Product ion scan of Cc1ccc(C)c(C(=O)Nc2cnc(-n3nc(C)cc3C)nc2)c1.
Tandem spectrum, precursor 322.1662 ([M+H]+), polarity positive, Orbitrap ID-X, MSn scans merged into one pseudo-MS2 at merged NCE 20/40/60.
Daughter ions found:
- 105.070,100 (C8H9+)
- 216.088,90 (C10H10N5O+)
- 191.093,86
- 190.109,82 (C9H12N5+)
- 103.054,80 (C8H7+)
- 322.166,67 (C18H20N5O+)
- 133.065,51 (C9H9O+)
- 77.038,46 (C6H5+)
- 51.023,45
- 79.054,41
- 123.080,40
- 172.050,28
- 95.049,22
- 189.101,21 (C9H11N5+)
- 108.057,21
- 107.049,21
- 67.029,18
- 173.058,17
- 147.055,15
- 108.068,15
